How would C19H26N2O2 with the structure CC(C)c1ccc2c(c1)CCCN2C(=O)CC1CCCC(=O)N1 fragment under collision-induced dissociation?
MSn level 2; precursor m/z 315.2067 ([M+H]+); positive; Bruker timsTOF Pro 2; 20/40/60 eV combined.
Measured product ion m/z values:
faint [up to 5%]: 132.081 [C9H10N+]
moderate [5 to 30%]: 218.154 [C14H20NO+]; 140.071 [C7H10NO2+]; 134.096 [C9H12N+]; 176.107 [C11H14NO+]; 133.089 [C9H11N+]; 106.065 [C7H8N+]; 70.065 [C4H8N+]
intense [over 30%]: 176.144 [C12H18N+]; 315.208 [C19H27N2O2+]; 98.060 [C5H8NO+]; 148.112 [C10H14N+]
Ion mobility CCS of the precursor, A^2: 186.5
